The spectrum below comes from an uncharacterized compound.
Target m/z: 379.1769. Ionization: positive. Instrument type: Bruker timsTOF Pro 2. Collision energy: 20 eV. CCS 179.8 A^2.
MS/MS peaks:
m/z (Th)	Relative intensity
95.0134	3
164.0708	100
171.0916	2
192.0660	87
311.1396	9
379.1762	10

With [M+H]+ as the ion type, we get M = 379.1769 - 1.0073 = 378.1696.
Candidates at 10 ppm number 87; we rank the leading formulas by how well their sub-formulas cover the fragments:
C14H22N10OS -0.7 ppm, 100%
C21H22N4O3 +1.1 ppm, 100%
C16H23ClN8O +3.4 ppm, 100%
Result: C21H22N4O3 (+1.1 ppm, RDBE 13). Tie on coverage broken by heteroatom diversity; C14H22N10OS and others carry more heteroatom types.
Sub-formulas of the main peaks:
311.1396 C18H19N2O3+, loss of C3H4N2
192.0660 C10H10NO3+, loss of C11H13N3
164.0708 C9H10NO2+, loss of C12H13N3O
Bond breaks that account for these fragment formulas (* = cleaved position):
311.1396 *Cc1ccc(CNC(=O)C2CCCN2C(=O)c2ccco2)cc1
192.0660 *C(=O)C1CCCN1C(=O)c1ccco1
164.0708 *C1CCCN1C(=O)c1ccco1
Annotation: O=C(NCc1ccc(Cn2cccn2)cc1)C1CCCN1C(=O)c1ccco1, C21H22N4O3
